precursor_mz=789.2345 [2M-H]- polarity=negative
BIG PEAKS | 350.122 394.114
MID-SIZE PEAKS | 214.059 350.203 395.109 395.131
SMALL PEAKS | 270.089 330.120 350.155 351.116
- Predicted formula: C17H16F3N5O3
- Which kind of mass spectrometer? Bruker timsTOF Pro 2
- Collision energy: stepped 20/40/60 eV
- CCS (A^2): 286.4
